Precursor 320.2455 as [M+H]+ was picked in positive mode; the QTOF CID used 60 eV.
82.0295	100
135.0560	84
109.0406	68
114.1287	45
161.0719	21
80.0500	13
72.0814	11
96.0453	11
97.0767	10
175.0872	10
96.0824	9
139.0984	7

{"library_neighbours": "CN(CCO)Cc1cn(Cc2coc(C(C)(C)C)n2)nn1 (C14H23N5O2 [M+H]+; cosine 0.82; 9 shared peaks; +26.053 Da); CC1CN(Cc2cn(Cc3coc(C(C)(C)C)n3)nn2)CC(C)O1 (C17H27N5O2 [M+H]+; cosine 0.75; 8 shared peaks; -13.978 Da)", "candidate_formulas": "C16H34ClN3O (-2.6 ppm), C17H29N5O (+3.2 ppm), C17H37NS2 (+4.6 ppm), C16H33NO5 (+7.4 ppm); 7 CHNOPSFCl formulas within 10 ppm", "formula": "C17H29N5O", "fragments": "114.1287 C7H16N+, 82.0295 C4H4NO+, 80.0500 C5H6N+", "smiles": "CC(C)N(Cc1cn(Cc2coc(C(C)(C)C)n2)nn1)C(C)C"}
